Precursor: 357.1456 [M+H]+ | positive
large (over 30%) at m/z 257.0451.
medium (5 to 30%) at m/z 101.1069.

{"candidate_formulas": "C16H21FN2O6 (-0.1 ppm), C20H24N2S2 (+0.7 ppm), C18H26FO2PS (+2.3 ppm), C9H18F6N6O2 (-3.4 ppm); 39 CHNOPSFCl formulas within 5 ppm", "formula": "C20H24N2S2", "fragments": "257.0451 C15H13S2+; 101.1069 C5H13N2+", "class": "Dibenzothiepins", "groups": "tertiary amine, thioether, benzene ring, piperazine", "name": "methiothepin", "smiles": "CSc1ccc2c(c1)C(N1CCN(C)CC1)Cc1ccccc1S2", "instrument": "Orbitrap ID-X", "collision_energy": "NCE 20"}
